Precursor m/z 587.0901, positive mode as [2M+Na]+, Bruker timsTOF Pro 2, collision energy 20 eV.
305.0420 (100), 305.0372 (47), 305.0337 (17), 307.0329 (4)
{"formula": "C12H14N2O2S2"}
